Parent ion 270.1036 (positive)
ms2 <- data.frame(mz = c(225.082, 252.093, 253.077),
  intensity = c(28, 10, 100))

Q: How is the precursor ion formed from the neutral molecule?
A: [M+H]+
Q: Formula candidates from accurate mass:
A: C8H20N3O3PS (+0.1 ppm), C15H12FN3O (-0.4 ppm), C18H11N3 (+3.8 ppm); 9 CHNOPSFCl formulas within 5 ppm
Q: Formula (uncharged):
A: C15H12FN3O
Q: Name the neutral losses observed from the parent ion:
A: H3N (ammonia) to 253.077, H2O (water) to 252.093, CH3NO (formamide (or NH3 + CO)) to 225.082
Q: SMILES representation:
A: NC1N=C(c2ccccc2)c2cccc(F)c2NC1=O
Q: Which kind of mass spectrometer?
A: Orbitrap ID-X
Q: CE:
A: NCE 20%
